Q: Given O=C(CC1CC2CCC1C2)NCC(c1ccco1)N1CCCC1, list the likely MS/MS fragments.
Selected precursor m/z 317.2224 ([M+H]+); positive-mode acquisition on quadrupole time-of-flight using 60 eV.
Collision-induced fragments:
peak_list <- data.frame(mz = c(65.0387, 67.0421, 67.0543, 72.0807, 80.0494, 81.0701, 82.0652, 83.0493, 92.0499, 95.0860, 109.1017, 110.0606),
  I = c(13, 19, 100, 9, 17, 16, 88, 15, 10, 61, 73, 67),
  label = c("C5H5+", "C4H5N+", "C5H7+", "C4H10N+", "C5H6N+", "C6H9+", "C5H8N+", "C5H7O+", "C6H6N+", "C7H11+", "C8H13+", "C6H8NO+"))
